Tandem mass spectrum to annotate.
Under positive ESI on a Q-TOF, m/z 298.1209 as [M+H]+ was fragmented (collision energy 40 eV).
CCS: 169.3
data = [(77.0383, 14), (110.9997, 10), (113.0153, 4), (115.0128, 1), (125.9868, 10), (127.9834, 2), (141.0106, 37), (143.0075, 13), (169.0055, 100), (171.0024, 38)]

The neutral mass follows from [M+H]+ as 298.1209 - 1.0073 = 297.1136 Da.
Exam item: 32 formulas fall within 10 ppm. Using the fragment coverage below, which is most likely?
C15H20ClNO3 +1.5 ppm, 76%
C9H21ClN5O2P +5.0 ppm, 62%
C9H15N9OS +5.4 ppm, 70%
Of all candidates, C15H20ClNO3 explains the product ions best (+1.5 ppm, RDBE 6).
Given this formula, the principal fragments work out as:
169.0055 C8H6ClO2+, loss of C7H15NO
141.0106 C7H6ClO+, loss of C8H15NO2
125.9868 C6H3ClO+, loss of C9H18NO2
110.9997 C6H4Cl+, loss of C9H17NO3
77.0383 C6H5+, loss of C9H16ClNO3; phenyl
Substructure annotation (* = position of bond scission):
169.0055 *C(=O)c1ccc(Cl)c(OC)c1
141.0106 *c1ccc(Cl)c(OC)c1
125.9868 *Oc1cc(*)ccc1Cl
110.9997 *c1ccc(Cl)c(*)c1
Our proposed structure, COc1cc(C(=O)N2CCCC2C(C)(C)O)ccc1Cl, matches the formula C15H20ClNO3.
Positional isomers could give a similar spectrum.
